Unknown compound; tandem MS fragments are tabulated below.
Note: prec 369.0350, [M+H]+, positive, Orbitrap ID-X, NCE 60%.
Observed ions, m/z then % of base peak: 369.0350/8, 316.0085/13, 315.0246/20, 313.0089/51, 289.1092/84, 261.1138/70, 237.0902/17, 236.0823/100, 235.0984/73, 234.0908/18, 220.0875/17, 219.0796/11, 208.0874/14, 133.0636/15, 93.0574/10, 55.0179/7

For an [M+H]+ ion, the uncharged species has mass 369.0350 - 1.0073 = 368.0277 Da.
The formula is C17H13BrN4O (+1.2 ppm, RDBE 13).
Assigned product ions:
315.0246 C14H12BrN4+, loss of C3H2O
313.0089 C14H10BrN4+, loss of C3H4O
289.1092 C17H13N4O+, loss of hydrogen bromide (BrH)
261.1138 C16H13N4+, loss of CHBrO
235.0984 C14H11N4+, loss of C3H3BrO
Putative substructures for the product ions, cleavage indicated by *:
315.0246 *Nc1ccc2ncnc(Nc3cccc(Br)c3)c2c1
313.0089 *Nc1ccc2ncnc(Nc3cccc(Br)c3)c2c1
289.1092 *c1cccc(Nc2ncnc3ccc(NC(=O)C=C)cc23)c1
235.0984 *Nc1ccc2ncnc(Nc3cccc(*)c3)c2c1
Compound: C=CC(=O)Nc1ccc2ncnc(Nc3cccc(Br)c3)c2c1; Formula: C17H13BrN4O
Likely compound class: Benzodiazines
